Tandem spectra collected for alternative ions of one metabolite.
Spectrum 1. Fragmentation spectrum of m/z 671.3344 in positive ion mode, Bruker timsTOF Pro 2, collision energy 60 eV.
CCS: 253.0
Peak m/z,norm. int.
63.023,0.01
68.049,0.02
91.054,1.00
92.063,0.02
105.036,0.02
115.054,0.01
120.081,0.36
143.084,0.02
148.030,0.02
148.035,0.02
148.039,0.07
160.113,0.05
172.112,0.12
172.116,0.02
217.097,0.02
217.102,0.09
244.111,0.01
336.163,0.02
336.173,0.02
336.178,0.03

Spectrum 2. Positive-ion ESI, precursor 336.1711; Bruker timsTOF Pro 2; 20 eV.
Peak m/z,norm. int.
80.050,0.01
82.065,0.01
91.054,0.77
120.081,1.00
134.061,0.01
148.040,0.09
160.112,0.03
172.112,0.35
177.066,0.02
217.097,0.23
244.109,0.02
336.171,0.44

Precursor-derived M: 335.1636 from 671.3344 as [2M+H]+; 335.1638 from 336.1711 as [M+H]+.
{"formula": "C20H21N3O2", "fragments": "from the [2M+H]+ precursor, 172.112 C12H14N+, 160.113 C11H14N+, 148.039 C8H6NO2+, 120.081 C8H10N+, 91.054 C7H7+", "name": "4-{1-benzyl-1,6-diazaspiro[3.3]heptane-6-carbonyl}benzamide", "smiles": "c1ccccc1CN1CCC12CN(C(=O)c1ccc(C(N)=O)cc1)C2"}
